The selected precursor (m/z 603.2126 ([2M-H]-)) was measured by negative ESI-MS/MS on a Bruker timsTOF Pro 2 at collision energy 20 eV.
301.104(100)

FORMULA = C13H19FN2O3S
PRECURSOR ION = C26H37F2N4O6S2-
